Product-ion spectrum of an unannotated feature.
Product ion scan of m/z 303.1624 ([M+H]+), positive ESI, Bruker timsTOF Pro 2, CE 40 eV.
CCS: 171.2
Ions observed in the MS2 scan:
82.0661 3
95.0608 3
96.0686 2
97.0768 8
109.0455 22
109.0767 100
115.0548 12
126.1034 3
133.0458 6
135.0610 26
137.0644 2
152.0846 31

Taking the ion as [M+H]+, the neutral mass is 303.1624 - 1.0073 = 302.1551 Da.
Candidates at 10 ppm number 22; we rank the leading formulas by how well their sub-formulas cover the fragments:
C16H19FN4O +2.8 ppm, 100%
C11H22N6O2S +8.7 ppm, 95%
C13H20F2N4O2 -1.0 ppm, 92%
C14H24FN2O2P -2.7 ppm, 92%
C13H23FN4OS -8.4 ppm, 92%
C16H19FN4O accounts for the largest share of fragment intensity and is selected (+2.8 ppm, RDBE 9).
Explained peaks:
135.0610 C9H8F+, loss of C7H12N4O
133.0458 C9H6F+, loss of C7H14N4O
126.1034 C6H12N3+, loss of C10H8FNO
109.0455 C7H6F+, loss of C9H14N4O; fluorobenzyl
97.0768 C5H9N2+, loss of C11H11FN2O
Fragment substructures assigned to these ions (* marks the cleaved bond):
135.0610 *C1CC1c1cccc(F)c1
133.0458 *C1CC1c1cccc(F)c1
126.1034 *NCCc1ccnn1C
109.0455 *C(*)c1cccc(F)c1
Our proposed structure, Cn1nccc1CCNC(=O)NC1CC1c1cccc(F)c1, matches the formula C16H19FN4O.
